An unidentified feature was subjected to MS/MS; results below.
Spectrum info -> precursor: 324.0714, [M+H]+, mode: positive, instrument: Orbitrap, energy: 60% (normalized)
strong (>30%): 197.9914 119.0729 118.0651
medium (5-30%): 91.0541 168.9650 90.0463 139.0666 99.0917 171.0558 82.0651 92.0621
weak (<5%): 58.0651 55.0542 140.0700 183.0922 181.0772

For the [M+H]+ case the neutral comes to 324.0714 - 1.0073 = 323.0641 Da.
Elemental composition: C14H18BrN3O, +2.5 ppm, RDBE 7.
Fragment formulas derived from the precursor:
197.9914 C8H9BrN+, loss of C6H10N2O
168.9650 C7H6Br+, loss of C7H13N3O
119.0729 C8H9N+, loss of C6H10BrN2O
118.0651 C8H8N+, loss of C6H11BrN2O
91.0541 C7H7+, loss of C7H12BrN3O
Correct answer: c1(Br)cc(NCc2nc(CC(C)C)no2)ccc1C with formula C14H18BrN3O
